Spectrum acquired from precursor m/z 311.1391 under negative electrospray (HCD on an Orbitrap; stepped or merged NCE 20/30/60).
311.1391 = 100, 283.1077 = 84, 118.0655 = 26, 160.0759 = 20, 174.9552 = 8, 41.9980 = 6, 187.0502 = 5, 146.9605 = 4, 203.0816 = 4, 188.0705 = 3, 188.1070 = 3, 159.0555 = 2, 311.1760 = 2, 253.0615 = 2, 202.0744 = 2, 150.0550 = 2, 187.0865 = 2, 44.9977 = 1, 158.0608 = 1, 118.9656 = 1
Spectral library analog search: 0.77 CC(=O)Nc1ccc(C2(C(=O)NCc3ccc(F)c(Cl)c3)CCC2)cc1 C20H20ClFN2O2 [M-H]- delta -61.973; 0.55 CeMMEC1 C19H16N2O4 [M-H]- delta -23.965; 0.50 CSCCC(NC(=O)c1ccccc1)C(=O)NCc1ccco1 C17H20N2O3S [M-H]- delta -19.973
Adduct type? [M-H]-
Composition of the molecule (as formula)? C18H20N2O3
What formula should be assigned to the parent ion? C18H19N2O3-
Assign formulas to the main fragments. 283.1077 C16H15N2O3-; 203.0816 C11H11N2O2-; 188.0705 C11H10NO2-; 187.0502 C10H7N2O2-; 160.0759 C10H10NO-; 118.0655 C8H8N-; 41.9980 CNO-
What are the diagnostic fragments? 41.9980 = cyanate
Exam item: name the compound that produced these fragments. 1-(4-ACETAMIDOPHENYL)-N-[(FURAN-2-YL)METHYL]CYCLOBUTANE-1-CARBOXAMIDE
Can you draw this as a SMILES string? CC(=O)Nc1ccc(C2(C(=O)NCc3ccco3)CCC2)cc1
